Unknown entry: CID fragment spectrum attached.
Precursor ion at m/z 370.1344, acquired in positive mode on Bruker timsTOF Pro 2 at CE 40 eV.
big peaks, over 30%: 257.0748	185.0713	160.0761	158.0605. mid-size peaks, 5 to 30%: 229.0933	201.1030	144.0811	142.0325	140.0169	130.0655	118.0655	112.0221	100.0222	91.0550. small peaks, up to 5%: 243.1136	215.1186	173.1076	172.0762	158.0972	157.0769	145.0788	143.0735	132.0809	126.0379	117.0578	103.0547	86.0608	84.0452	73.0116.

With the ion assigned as [M+H]+, the free molecule has mass 370.1344 - 1.0073 = 369.1271.
With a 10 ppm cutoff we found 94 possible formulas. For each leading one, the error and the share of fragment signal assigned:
C15H20FN5O3S +0.1 ppm, 100%
C16H24N3O3PS -1.3 ppm, 100%
C18H19N5O2S +3.2 ppm, 99%
Rather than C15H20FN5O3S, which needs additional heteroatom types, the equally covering C18H19N5O2S is selected (+3.2 ppm, RDBE 12).
Fragment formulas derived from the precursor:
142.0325 C6H8NOS+, loss of C12H12N4O
140.0169 C6H6NOS+, loss of C12H14N4O
112.0221 C5H6NS+, loss of C13H14N4O2
100.0222 C4H6NS+, loss of C14H14N4O2
91.0550 C7H7+, loss of C11H13N5O2S
Substructures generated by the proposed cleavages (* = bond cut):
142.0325 *OCC(*)c1nc(C)cs1
140.0169 *OCC(*)c1nc(C)cs1
112.0221 *C(*)c1nc(C)cs1
100.0222 *c1nc(C)cs1
The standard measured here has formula C18H19N5O2S and structure Cc1cccc(-n2cc(C(=O)N3CCOCC3c3nc(C)cs3)nn2)c1.
